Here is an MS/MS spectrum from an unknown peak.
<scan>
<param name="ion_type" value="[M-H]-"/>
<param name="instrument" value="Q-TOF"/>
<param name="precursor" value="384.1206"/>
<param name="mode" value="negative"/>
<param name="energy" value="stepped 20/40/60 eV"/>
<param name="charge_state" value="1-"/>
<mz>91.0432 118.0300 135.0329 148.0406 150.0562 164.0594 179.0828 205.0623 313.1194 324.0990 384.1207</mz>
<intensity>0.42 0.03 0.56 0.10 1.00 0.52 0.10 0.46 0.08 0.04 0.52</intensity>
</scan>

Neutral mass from [M-H]-: 384.1206 + 1.0073 = 385.1279 Da.
Formula: C19H19N3O6, +1.3 ppm, RDBE 12 (one of 120 candidates at 10 ppm).
Formulas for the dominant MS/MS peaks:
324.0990 C17H14N3O4-, loss of C2H4O2
313.1194 C17H17N2O4-, loss of C2HNO2
205.0623 C10H9N2O3-, loss of C9H9NO3
179.0828 C9H11N2O2-, loss of C10H7NO4
164.0594 C8H8N2O2-, loss of C11H10NO4
150.0562 C8H8NO2-, loss of C11H10N2O4
148.0406 C8H6NO2-, loss of C11H12N2O4
135.0329 C7H5NO2-, loss of C12H13N2O4
91.0432 C6H5N-, loss of C13H13N2O6
Fragment-to-structure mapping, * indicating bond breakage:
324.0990 *c1ccc(NC(=O)C(=O)Nc2cc(C(=O)NC)ccc2OC)cc1
205.0623 *C(=O)Nc1cc(C(=O)NC)ccc1OC
179.0828 *Nc1cc(C(=O)NC)ccc1OC
150.0562 *Nc1ccc(C(=O)OC)cc1
Annotation: CNC(=O)c1ccc(OC)c(NC(=O)C(=O)Nc2ccc(C(=O)OC)cc2)c1, C19H19N3O6
